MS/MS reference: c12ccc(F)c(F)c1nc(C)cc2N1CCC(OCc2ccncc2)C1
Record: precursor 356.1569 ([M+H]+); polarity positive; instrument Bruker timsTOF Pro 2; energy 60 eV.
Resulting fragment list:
MINOR (0-5%): 204.062, 220.094, 221.090, 233.089 | MODERATE (5-30%): 92.050, 179.054, 180.062, 187.067, 193.070, 194.074, 206.067, 219.074, 230.078, 247.104, 263.100 | MAJOR (30-100%): 207.073
